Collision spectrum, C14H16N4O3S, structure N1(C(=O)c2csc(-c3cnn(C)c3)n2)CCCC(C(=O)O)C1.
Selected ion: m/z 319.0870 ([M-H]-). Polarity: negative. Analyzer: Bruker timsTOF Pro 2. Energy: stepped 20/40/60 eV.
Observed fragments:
over 30%	164.0300, 275.0968, 319.0869
5 to 30%	91.0305
up to 5%	107.0505, 164.9994, 168.0496, 248.0869
CCS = 183.1
